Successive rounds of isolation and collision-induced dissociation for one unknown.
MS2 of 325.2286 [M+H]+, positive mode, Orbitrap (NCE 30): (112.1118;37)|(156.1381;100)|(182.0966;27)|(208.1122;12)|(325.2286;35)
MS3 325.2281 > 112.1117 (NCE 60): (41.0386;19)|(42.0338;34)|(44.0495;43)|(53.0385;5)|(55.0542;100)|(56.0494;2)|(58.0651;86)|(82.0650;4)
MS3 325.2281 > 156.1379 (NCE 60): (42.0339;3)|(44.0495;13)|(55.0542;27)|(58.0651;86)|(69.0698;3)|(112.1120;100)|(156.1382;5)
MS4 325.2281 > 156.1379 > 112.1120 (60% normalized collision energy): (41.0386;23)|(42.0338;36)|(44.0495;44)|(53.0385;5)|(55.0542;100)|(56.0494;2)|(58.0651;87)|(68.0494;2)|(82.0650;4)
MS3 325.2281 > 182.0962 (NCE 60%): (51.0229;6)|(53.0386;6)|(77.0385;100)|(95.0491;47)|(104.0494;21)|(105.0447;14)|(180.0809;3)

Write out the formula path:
C21H29N2O+ -(C14H15NO)-> C7H14N+
C21H29N2O+ -(C12H11N)-> C9H18NO+ -(C2H4O)-> C7H14N+
C21H29N2O+ -(C8H17NO)-> C13H12N+
What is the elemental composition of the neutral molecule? C21H28N2O. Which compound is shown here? 1-(1-azepanyl)-3-(diphenylamino)-2-propanol. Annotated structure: OC(CN1CCCCCC1)CN(c1ccccc1)c1ccccc1.
